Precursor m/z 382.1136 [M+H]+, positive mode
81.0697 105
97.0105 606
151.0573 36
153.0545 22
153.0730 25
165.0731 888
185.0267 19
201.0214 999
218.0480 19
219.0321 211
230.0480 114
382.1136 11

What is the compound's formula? C18H23NO4S2. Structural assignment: COc1ccc(S(=O)(=O)NCC2(c3cccs3)CCCC2)c(OC)c1. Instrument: Orbitrap ID-X. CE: 20% (normalized).
